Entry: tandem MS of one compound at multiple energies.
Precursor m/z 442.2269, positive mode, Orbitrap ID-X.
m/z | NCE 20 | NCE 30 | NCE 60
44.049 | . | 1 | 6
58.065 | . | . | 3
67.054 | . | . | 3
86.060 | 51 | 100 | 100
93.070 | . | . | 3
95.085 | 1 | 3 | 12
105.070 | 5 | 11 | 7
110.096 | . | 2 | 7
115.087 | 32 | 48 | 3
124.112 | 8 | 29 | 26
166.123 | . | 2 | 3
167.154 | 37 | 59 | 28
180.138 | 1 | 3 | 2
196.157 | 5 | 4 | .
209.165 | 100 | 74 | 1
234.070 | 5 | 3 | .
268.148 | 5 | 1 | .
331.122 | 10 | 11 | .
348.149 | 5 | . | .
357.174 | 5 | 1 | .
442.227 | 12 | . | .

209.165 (C12H21N2O+) dominates at low energy and 86.060 (C4H8NO+) at high energy.
ADDUCT: [M+H]+
FORMULA: C23H31N5O2S
SMILES: CC(=O)N1CCN(Cc2nnc(C(=O)NCc3ccc(C)cc3)s2)CC12CCCCC2
